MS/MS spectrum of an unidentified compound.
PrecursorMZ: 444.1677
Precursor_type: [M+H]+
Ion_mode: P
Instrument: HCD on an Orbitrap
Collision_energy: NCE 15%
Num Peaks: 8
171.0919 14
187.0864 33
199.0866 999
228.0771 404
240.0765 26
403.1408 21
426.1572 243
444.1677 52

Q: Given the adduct [M+H]+, what is the neutral mass? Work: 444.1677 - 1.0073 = 443.1604 Da.
95 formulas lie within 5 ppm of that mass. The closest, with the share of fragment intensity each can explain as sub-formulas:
C21H22FN5O5 -0.2 ppm, 100%
C19H24F3N5O2S +0.3 ppm, 100%
C12H24F2N9O5P -0.4 ppm, 100%
C22H26N3O5P -1.3 ppm, 100%
C24H21N5O4 +2.4 ppm, 100%
Tie-break: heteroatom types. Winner C24H21N5O4 (+2.4 ppm, RDBE 17); runner-up C21H22FN5O5 needs more element kinds.
Fragment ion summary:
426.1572 C24H20N5O3+, loss of water (H2O)
228.0771 C12H10N3O2+, loss of C12H12N2O2
199.0866 C12H11N2O+, loss of C12H11N3O3
187.0864 C11H11N2O+, loss of C13H11N3O3
Fragment-to-structure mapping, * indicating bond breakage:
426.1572 *C12CC3C(=O)NC(C)(c4nc5ccccc5c(=O)n43)N3C(C)C(=O)N(c4ccccc41)C32
228.0771 *C1C(=O)NC(*)(C)c2nc3ccccc3c(=O)n21
Compound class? Benzodiazines
Identity: BRD-K35234321-001-01-9, C24H21N5O4, structure CC1C(=O)N2c3ccccc3C3(O)CC4C(=O)NC(C)(c5nc6ccccc6c(=O)n54)N1C23.
